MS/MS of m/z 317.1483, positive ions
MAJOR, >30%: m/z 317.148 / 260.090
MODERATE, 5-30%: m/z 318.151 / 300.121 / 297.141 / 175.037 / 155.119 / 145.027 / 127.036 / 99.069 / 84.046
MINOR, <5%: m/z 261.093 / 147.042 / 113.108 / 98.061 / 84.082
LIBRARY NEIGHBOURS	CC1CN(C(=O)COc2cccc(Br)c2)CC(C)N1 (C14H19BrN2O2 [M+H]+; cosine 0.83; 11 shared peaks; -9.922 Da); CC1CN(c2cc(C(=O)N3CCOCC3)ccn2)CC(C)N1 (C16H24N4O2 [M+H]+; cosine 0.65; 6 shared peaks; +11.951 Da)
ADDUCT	[M+H]+
FORMULA	C15H19F3N2O2
PRECURSOR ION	C15H20F3N2O2+
GROUPS	amide, secondary amine, benzene ring, piperazine, trifluoromethyl
SMILES	CC1CN(C(=O)COc2ccc(C(F)(F)F)cc2)CC(C)N1
INSTRUMENT	Bruker timsTOF Pro 2
COLLISION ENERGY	stepped 20/40/60 eV
